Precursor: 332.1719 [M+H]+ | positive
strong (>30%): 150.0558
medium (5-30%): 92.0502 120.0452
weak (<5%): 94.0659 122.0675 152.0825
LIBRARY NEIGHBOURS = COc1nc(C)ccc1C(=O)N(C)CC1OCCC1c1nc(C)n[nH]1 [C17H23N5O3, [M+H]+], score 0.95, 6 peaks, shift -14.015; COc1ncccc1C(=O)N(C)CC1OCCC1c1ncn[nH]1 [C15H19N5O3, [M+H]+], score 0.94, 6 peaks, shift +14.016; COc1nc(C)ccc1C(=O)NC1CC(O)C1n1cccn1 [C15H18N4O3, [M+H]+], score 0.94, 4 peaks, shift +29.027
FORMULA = C16H21N5O3
FRAGMENTS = 150.0558 C8H8NO2+, 120.0452 C7H6NO+, 92.0502 C6H6N+
SMILES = c1(OC)nc(C)ccc1C(=O)N(C)CC1OCCC1c1ncn[nH]1
INSTRUMENT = Bruker timsTOF Pro 2
COLLISION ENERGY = 40 eV
CCS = 178.9
